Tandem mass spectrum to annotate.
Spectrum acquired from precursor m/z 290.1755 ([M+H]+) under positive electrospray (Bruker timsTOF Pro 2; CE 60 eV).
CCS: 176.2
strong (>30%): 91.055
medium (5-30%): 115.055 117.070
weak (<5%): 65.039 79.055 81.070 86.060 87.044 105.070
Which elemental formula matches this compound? C17H23NO3. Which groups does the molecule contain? carboxylic acid, amide, benzene ring. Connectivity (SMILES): O=C(O)CCCNC(=O)C1CCC(c2ccccc2)CC1.
